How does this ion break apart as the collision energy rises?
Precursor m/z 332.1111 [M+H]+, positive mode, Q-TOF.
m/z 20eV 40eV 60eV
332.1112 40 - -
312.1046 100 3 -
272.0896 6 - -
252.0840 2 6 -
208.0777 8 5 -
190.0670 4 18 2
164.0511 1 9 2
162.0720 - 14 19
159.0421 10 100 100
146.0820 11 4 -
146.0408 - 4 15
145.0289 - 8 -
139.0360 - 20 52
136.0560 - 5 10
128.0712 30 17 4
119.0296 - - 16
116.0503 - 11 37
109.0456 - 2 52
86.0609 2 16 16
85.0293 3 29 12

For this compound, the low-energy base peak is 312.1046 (C15H16F2NO4+) and the high-energy base peak is 159.0421 (C8H6F3+).
Peak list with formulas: 312.1046 C15H16F2NO4+, 159.0421 C8H6F3+, 146.0820 C6H12NO3+, 128.0712 C6H10NO2+, 119.0296 C8H4F+, 86.0609 C4H8NO+, 85.0293 C4H5O2+. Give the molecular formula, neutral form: C15H16F3NO4. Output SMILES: C(=O)(Cc1ccccc1C(F)(F)F)N1CCOC(CC(=O)O)C1.
